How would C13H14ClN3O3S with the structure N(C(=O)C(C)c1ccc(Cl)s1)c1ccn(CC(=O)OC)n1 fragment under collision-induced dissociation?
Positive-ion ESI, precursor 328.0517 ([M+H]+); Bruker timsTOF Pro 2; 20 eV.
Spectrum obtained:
DOMINANT (above 30% of base peak):
144.9878 328.0523
INTERMEDIATE (5-30%):
156.0772 182.0563 268.0307 292.0750
MINOR (below 5%):
274.0645
